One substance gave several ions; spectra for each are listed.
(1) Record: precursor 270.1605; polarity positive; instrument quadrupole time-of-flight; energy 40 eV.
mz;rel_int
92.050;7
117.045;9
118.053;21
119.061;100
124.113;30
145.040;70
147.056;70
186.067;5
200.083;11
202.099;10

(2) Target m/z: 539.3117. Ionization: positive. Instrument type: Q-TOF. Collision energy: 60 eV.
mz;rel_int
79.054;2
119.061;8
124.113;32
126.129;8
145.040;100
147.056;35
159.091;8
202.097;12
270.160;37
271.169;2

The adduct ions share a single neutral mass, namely 269.1532 from 270.1605 as [M+H]+; 269.1522 from 539.3117 as [2M+H]+.
Which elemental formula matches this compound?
C16H19N3O
Annotate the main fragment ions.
from the [2M+H]+ precursor, 270.160 C16H20N3O+, 202.097 C11H12N3O+, 147.056 C8H7N2O+, 145.040 C8H5N2O+, 124.113 C8H14N+
Best-matching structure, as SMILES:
C=CCN(C(=O)c1c[nH]c2ncccc12)C1CCCC1
